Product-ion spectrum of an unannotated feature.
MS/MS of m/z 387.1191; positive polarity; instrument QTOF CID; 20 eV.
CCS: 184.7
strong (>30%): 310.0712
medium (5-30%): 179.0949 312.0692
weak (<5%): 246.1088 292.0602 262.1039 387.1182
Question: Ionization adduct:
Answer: [M+NH4]+
Question: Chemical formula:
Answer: C17H17F2NO4S
Question: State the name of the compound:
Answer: [3-(2,4-difluoro-5-methylbenzenesulfonamido)-4-methylphenyl]methyl acetate
Question: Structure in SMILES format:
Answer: CC(=O)OCc1ccc(C)c(NS(=O)(=O)c2cc(C)c(F)cc2F)c1
